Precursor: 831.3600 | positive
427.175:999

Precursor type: [2M+Na]+. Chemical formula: C23H24N4O3. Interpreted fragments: 427.175 C23H24N4NaO3+. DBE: 14. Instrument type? Bruker timsTOF Pro 2. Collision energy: stepped 20/40/60 eV. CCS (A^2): 269.4.
